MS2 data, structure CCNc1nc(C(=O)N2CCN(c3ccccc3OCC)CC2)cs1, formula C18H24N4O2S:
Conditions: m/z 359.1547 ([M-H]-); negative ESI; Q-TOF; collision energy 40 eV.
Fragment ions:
'330.116': 100 C16H18N4O2S-
'289.099': 9
'148.055': 6
'147.047': 6
'284.129': 6
'127.032': 5 C5H7N2S-
'147.044': 5
'196.054': 4 C8H10N3OS-
CCS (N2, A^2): 194.8
